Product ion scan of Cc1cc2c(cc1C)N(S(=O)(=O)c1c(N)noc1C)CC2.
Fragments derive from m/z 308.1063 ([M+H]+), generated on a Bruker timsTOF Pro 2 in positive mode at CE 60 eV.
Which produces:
72.9991   2 / 77.0395   7 "C6H5+" / 79.0553   2 / 91.0550   27 "C7H7+" / 103.0548   8 "C8H7+" / 104.0620   6 "C8H8+" / 115.0550   5 "C9H7+" / 117.0659   12 / 119.0861   15 "C9H11+" / 130.0658   87 "C9H8N+" / 131.0734   100 "C9H9N+" / 144.0812   3 "C10H10N+" / 145.0812   4 / 146.0970   67 "C10H12N+" / 169.0770   3 / 183.0929   4
Ion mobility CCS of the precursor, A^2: 168.6
